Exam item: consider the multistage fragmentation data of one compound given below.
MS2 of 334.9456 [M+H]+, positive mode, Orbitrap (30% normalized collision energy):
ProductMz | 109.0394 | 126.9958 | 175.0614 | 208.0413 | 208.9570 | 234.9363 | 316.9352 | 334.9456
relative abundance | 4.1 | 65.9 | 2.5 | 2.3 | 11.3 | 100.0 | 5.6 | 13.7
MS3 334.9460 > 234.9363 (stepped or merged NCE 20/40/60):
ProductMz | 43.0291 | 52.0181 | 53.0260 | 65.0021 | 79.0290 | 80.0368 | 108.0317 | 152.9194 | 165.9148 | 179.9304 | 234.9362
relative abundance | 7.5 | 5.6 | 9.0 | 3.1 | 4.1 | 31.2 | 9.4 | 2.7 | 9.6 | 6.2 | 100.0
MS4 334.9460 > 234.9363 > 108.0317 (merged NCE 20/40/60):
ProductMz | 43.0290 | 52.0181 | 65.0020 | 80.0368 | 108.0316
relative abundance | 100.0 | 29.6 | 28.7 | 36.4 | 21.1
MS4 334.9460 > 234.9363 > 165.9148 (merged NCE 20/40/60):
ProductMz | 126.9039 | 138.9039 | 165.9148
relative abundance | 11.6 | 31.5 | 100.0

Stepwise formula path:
C8H8IN4OS+ -(C3H4N2S)-> C5H4IN2O+ -(I)-> C5H4N2O+
- Assigned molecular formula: C8H7IN4OS
- Structure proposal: c1nn(C)c(C(=O)Nc2nccs2)c1I
